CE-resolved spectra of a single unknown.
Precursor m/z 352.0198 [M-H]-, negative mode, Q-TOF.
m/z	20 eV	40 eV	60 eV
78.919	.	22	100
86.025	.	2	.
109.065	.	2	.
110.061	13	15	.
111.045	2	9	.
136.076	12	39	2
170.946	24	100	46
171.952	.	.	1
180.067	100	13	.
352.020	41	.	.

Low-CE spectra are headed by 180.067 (C9H10NO3-); high-CE spectra are headed by 78.919 (Br-).
Question: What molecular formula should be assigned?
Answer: C15H16BrNO4
Question: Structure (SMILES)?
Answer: O=C(NCC(Oc1ccc(Br)cc1)C(=O)O)C1CC=CC1
